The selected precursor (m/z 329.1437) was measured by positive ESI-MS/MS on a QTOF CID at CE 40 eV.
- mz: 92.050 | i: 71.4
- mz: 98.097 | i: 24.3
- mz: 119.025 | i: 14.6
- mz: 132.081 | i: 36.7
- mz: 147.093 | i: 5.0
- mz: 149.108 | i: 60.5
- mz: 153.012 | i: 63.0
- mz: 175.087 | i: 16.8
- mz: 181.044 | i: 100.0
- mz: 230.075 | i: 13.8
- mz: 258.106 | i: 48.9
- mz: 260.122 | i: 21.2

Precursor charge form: [M+H]+
Possible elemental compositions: C14H27ClFO3P (-1.9 ppm), C17H20N4OS (+2.0 ppm), C16H25ClN2OS (-3.6 ppm), C9H24N6O3S2 (+3.9 ppm), C10H25N4O4PS (+9.2 ppm); 49 CHNOPSFCl formulas within 10 ppm
Molecular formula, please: C17H20N4OS
What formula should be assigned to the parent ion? C17H21N4OS+
Predicted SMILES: C1CC1N(Cc1ccccn1)C(=O)Nc1ccc(SCC)nc1
Which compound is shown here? 1-cyclopropyl-3-[6-(ethylsulfanyl)pyridin-3-yl]-1-[(pyridin-2-yl)methyl]urea
